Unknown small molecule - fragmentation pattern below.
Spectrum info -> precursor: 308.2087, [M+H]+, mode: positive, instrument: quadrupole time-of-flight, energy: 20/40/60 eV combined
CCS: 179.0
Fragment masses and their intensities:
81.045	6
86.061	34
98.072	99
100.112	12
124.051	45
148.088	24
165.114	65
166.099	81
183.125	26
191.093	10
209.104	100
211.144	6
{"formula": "C15H25N5O2", "smiles": "C1CCCCC1NC(=O)NCCCC(=O)Nc1ccn(C)n1"}
